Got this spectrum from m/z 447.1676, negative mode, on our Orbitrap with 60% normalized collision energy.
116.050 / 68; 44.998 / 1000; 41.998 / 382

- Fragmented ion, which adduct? [M+HCOO]-
- Formulas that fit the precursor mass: C23H22N4O3 (+0.5 ppm), C16H32Cl2N2O5 (+1.4 ppm), C13H23FN10O2S (-4.0 ppm), C19H30O7S (-4.5 ppm); 63 CHNOPSFCl formulas within 5 ppm
- Determine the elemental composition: C23H22N4O3
- Which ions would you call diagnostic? 41.998 = cyanate
- Output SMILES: NC(=O)c1cc(C(=O)N2CCOC3(CCc4ccccc43)C2)nn1-c1ccccc1
